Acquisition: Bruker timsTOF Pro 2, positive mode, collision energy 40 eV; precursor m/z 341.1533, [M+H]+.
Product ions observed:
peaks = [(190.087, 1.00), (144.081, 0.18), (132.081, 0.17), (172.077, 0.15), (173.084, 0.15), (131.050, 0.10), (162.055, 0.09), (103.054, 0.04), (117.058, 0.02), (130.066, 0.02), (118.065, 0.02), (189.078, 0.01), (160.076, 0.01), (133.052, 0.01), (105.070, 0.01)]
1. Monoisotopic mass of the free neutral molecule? 340.1457
2. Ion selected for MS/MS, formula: C16H25N2O4S+
3. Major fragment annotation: 190.087 C11H12NO2+, 173.084 C11H11NO+, 172.077 C11H10NO+, 144.081 C10H10N+, 132.081 C9H10N+, 103.054 C8H7+
4. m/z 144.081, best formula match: C10H10N+
5. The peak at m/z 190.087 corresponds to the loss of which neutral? C5H13NO2S
6. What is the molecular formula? C16H24N2O4S
7. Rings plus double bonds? 6
8. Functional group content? amide, sulfonamide, benzene ring
9. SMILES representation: CC(C)OCC(=O)N1CCCc2ccc(S(=O)(=O)N(C)C)cc21
